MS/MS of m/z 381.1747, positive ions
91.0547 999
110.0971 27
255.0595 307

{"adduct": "[M+H]+", "neutral_mass": "380.1671", "formula": "C21H24N4OS", "smiles": "Cc1nn(Cc2ccccc2)c2sc(C(=O)NC3CC4CNC(C4)C3)cc12", "instrument": "Bruker timsTOF Pro 2", "collision_energy": "60 eV", "ccs": "201.1"}
